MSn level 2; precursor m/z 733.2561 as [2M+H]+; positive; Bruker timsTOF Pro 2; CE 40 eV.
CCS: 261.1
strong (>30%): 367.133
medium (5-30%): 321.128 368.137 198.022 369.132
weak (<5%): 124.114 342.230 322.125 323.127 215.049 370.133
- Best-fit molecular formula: C17H22N2O5S
- Predicted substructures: carboxylic acid; amide; sulfonamide; benzene ring; pyrrolidine
- Suggested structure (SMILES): Cc1cc(C(=O)N2C(C(=O)O)CC3CCCCC32)ccc1S(N)(=O)=O
